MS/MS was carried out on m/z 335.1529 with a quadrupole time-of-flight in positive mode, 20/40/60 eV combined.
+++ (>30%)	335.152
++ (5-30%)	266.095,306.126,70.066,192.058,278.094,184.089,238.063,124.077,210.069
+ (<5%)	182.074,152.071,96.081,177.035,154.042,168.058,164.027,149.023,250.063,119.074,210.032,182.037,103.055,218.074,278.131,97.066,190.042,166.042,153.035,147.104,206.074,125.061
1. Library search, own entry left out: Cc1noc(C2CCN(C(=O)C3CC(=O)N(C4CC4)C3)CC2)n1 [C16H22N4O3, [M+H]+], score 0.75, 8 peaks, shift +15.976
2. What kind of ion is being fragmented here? [M+H]+
3. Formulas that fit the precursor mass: C18H23ClN2O2 (+2.4 ppm), C9H22N10S2 (-4.2 ppm), C15H27Cl2F3 (+4.3 ppm), C9H16F2N10O2 (+9.1 ppm); 56 CHNOPSFCl formulas within 10 ppm
4. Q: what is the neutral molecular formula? C18H23ClN2O2
5. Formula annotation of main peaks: 306.126 C17H21ClNO2+, 278.094 C15H17ClNO2+, 266.095 C14H17ClNO2+, 192.058 C11H11ClN+, 70.066 C4H8N+
6. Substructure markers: 70.066 = pyrrolinium (proline/pyrrolidine immonium)
7. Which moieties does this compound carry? amide; lactam; benzene ring; aryl chloride
8. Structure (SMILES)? CCc1ccc(Cl)c(CC)c1NC(=O)C1CC(=O)N(C2CC2)C1
